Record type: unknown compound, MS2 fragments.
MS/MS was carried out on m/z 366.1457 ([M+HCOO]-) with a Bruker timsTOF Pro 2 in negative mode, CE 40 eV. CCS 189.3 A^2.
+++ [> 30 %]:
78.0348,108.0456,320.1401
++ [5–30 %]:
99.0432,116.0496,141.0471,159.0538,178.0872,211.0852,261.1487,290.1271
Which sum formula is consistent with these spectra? C19H19N3O2. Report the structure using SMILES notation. O=C(NC1CCCOC1c1ccncc1)c1cc2ccccn2c1.
